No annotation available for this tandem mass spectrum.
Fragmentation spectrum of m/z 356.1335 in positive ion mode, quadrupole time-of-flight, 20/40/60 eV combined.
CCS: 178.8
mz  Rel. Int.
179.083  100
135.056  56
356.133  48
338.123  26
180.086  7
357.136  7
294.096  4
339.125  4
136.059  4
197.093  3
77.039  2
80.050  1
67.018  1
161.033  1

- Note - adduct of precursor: [M+H]+
- Neutral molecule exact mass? 355.1256
- Which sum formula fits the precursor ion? C15H17F3N5O2+
- Which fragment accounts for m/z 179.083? C9H11N2O2+
- Identify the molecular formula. C15H16F3N5O2
- How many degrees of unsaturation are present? 9
- Which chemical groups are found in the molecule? amide, pyrazole, pyrimidine, trifluoromethyl
- Compound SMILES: CC1Cc2c(C(=O)NCc3nccc(C(F)(F)F)n3)n[nH]c2C(C)O1
